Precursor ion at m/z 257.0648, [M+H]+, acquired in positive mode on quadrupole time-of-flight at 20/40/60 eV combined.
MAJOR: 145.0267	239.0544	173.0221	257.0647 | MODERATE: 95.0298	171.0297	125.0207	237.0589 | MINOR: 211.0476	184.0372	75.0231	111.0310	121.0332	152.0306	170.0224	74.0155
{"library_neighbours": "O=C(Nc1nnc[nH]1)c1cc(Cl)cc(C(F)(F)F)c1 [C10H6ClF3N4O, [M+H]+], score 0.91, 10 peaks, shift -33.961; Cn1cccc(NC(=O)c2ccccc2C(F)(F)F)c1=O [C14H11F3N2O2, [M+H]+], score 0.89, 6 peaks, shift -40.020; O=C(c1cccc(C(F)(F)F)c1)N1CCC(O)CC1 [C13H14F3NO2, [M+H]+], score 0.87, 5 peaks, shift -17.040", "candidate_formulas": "C10H7F3N4O (+1.3 ppm), C9H12ClF3N2O (-5.9 ppm), C6H14FN4O2PS (+6.3 ppm), C15H12O2S (+6.7 ppm); 26 CHNOPSFCl formulas within 10 ppm", "formula": "C10H7F3N4O", "fragments": "239.0544 C10H6F3N4+, 173.0221 C8H4F3O+, 145.0267 C7H4F3+", "rdbe": "8", "smiles": "O=C(Nc1nnc[nH]1)c1cccc(C(F)(F)F)c1"}
